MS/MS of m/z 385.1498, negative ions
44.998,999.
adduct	[M+HCOO]-
candidate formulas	C11H25N4O6P (+1.3 ppm), C17H24O7 (-1.8 ppm), C13H29ClN4S2 (-1.8 ppm), C15H30Cl2N2S (+2.7 ppm), C10H24N6O5S (-3.8 ppm); 25 CHNOPSFCl formulas within 5 ppm
formula	C17H24O7
fragments	44.998 CHO2-
rdbe	6
class	Lipids and lipid-like molecules > Prenol lipids > Sesquiterpenoids
np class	Terpenoids / Sesquiterpenoids
name	HNK31T59RQ
smiles	CC(=O)OC1C(O)C2OC3C=C(C)C(O)CC3(CO)C1(C)C21CO1
instrument	Orbitrap ID-X
collision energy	20% (normalized)
